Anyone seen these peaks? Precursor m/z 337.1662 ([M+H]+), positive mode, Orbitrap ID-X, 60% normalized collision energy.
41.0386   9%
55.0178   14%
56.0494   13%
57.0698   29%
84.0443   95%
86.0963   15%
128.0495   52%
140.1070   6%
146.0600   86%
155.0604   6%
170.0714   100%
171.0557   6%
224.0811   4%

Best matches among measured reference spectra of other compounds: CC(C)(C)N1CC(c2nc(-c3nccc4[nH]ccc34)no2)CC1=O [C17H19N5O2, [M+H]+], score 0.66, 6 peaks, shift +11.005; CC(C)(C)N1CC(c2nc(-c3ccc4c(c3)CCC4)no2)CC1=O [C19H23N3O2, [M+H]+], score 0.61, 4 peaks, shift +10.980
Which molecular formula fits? C19H20N4O2
Note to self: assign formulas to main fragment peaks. 170.0714 C10H8N3+, 128.0495 C9H6N+, 86.0963 C5H12N+, 84.0443 C4H6NO+, 57.0698 C4H9+
Output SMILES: CC(C)CN1CC(c2nc(-c3nccc4ccccc34)no2)CC1=O
